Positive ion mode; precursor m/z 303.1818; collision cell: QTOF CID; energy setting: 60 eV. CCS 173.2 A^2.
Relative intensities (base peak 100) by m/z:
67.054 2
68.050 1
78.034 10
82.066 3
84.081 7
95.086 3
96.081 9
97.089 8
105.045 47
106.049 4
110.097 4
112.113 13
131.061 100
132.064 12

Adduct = [M+H]+
Neutral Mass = 302.1743
Formula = C16H22N4O2
Fragments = 131.061 C8H7N2+, 112.113 C7H14N+, 110.097 C7H12N+, 105.045 C6H5N2+, 97.089 C6H11N+, 96.081 C6H10N+, 84.081 C5H10N+, 78.034 C5H4N+
Name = 2-(2-hydroxypropan-2-yl)-N-({imidazo[1,2-a]pyridin-2-yl}methyl)pyrrolidine-1-carboxamide
Smiles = CC(C)(O)C1CCCN1C(=O)NCc1cn2ccccc2n1
